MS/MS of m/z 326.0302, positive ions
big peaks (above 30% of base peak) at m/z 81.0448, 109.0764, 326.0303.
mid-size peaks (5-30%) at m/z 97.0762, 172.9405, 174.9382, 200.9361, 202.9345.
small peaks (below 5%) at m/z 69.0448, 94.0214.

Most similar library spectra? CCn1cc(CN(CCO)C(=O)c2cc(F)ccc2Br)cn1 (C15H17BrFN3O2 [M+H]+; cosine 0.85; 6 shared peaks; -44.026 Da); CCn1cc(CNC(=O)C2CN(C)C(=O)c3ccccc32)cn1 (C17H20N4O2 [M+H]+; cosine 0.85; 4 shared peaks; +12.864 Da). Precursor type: [M+H]+. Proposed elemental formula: C13H13BrFN3O. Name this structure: 3-bromo-N-[(1-ethyl-1H-pyrazol-4-yl)methyl]-5-fluorobenzamide. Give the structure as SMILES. CCn1cc(CNC(=O)c2cc(F)cc(Br)c2)cn1. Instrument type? Bruker timsTOF Pro 2. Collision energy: 20/40/60 eV combined. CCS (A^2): 172.9.
